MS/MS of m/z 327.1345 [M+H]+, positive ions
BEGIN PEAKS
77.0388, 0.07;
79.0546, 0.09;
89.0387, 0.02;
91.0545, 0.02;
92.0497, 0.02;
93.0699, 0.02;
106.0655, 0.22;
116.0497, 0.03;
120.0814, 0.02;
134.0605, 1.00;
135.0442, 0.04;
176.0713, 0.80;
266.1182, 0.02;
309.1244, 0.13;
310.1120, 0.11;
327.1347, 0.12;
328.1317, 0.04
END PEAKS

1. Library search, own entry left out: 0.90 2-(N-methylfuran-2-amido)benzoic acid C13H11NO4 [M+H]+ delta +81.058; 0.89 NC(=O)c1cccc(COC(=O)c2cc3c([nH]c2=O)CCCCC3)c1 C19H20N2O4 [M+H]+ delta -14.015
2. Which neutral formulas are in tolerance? C18H24ClFS (+0.3 ppm), C11H18N8O2S (-0.4 ppm), C18H18N2O4 (+1.7 ppm), C15H22ClF3O2 (+3.6 ppm), C12H19N6O3P (+4.9 ppm); 54 CHNOPSFCl formulas within 10 ppm
3. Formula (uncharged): C18H18N2O4
4. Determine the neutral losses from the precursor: H2O (water) to 309.1244
5. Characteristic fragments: 91.0545 = benzyl/tropylium, 77.0388 = phenyl
6. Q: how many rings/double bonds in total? 11
7. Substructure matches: ester; amide; benzene ring; pyridine
8. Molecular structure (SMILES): NC(=O)c1cccc(COC(=O)c2cc3c([nH]c2=O)CCCC3)c1
9. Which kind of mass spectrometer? Bruker timsTOF Pro 2
10. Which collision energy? 20/40/60 eV combined
11. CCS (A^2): 179.5
